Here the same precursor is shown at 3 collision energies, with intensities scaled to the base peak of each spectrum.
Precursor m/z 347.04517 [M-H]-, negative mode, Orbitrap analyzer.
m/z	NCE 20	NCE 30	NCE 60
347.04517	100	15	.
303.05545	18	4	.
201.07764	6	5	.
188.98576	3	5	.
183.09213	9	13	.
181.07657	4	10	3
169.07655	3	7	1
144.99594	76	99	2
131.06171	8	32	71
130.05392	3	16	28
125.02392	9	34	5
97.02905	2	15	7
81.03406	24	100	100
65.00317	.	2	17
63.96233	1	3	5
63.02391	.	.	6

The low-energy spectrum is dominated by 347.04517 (C14H11N4O5S-), the high-energy spectrum by 81.03406 (C5H5O-).
FRAGMENTS	303.05545 C13H11N4O3S-; 144.99594 C5H5O3S-; 125.02392 C6H5O3-; 97.02905 C5H5O2-; 81.03406 C5H5O-; 65.00317 C4HO-
FORMULA	C14H12N4O5S
SMILES	Cc1oc(C(=O)O)cc1S(=O)(=O)Nc1ccccc1-n1ccnn1
